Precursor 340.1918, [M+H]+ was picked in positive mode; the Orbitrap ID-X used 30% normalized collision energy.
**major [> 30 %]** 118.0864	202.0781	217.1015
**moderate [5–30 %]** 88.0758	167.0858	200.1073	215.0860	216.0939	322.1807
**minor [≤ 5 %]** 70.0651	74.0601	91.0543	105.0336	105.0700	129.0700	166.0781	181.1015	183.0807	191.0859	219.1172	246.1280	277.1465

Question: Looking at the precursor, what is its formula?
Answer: C21H26NO3+
Question: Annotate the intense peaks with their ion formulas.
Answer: 217.1015 C17H13+, 202.0781 C16H10+, 118.0864 C5H12NO2+
Question: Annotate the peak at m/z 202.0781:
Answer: C16H10+
Question: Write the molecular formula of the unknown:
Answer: C21H25NO3
Question: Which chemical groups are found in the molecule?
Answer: alcohol; tertiary amine; benzene ring; alkyne
Question: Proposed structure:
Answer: OCCN(CC#CCC(O)(c1ccccc1)c1ccccc1)CCO
